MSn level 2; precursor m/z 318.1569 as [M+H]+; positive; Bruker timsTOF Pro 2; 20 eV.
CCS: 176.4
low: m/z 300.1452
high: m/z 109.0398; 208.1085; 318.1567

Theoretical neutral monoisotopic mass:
317.1488
Formulas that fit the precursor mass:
C15H19N5O3 (+2.6 ppm), C14H24ClN3O3 (-3.1 ppm), C12H23N5O3S (-8.0 ppm), C9H24ClN5O5 (+9.5 ppm); 31 CHNOPSFCl formulas within 10 ppm
Give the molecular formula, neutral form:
C15H19N5O3
Label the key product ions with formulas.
208.1085 C10H14N3O2+, 109.0398 C5H5N2O+
What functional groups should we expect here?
amide, morpholine, imidazole
Elucidated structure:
CC1OCCN(C(=O)c2cn(C)cn2)C1c1nc(C2CC2)no1
